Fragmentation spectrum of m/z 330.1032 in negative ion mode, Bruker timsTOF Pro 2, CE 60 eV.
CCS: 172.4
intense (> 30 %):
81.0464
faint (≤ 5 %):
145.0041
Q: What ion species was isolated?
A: [M-H]-
Q: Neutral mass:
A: 331.1103
Q: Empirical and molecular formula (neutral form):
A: C15H17N5O2S
Q: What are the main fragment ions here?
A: 81.0464 C4H5N2-
Q: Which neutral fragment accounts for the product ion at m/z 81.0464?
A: C11H11N3O2S
Q: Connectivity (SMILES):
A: Cn1cc(S(=O)(=O)Nc2ccc3[nH]c(C4CCC4)nc3c2)cn1
Q: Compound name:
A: N-(2-cyclobutyl-1H-1,3-benzodiazol-5-yl)-1-methyl-1H-pyrazole-4-sulfonamide
